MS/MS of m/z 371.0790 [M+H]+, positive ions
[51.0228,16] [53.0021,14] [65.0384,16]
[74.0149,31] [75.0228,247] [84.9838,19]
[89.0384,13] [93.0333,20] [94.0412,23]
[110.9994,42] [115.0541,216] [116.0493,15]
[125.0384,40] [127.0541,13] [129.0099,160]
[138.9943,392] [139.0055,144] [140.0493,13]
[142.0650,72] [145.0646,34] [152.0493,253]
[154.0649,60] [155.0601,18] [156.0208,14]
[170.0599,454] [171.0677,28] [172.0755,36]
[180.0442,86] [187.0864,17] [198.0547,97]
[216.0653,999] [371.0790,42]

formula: C19H15ClN2O4
class: Benzene and substituted derivatives / Benzoic acids and derivatives
name: rebamipide
smiles: O=C(NC(Cc1cc(=O)[nH]c2ccccc12)C(=O)O)c1ccc(Cl)cc1
instrument: Orbitrap ID-X, MSn scans merged into one pseudo-MS2
collision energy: merged NCE 20/30/40/60
